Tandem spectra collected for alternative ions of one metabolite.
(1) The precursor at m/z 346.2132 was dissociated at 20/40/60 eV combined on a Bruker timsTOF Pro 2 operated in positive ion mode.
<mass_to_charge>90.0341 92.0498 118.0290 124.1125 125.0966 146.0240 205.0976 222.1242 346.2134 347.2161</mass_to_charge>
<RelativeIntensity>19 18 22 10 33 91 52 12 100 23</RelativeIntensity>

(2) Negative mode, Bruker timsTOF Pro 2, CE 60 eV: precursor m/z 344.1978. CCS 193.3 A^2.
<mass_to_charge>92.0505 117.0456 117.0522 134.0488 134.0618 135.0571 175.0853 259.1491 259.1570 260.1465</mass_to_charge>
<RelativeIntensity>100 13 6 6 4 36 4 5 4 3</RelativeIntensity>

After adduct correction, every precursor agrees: 345.2059 from 346.2132 as [M+H]+, 345.2051 from 344.1978 as [M-H]-.
Formula: C19H27N3O3
Fragments: from the [M-H]- precursor, 135.0571 C7H7N2O-; 134.0618 C8H8NO-; 134.0488 C7H6N2O-; 117.0456 C7H5N2-; 92.0505 C6H6N-
Smiles: C1COC(C2CC2)C1(C)NC(=O)c1cccc(NC(=O)NC(C)C)c1
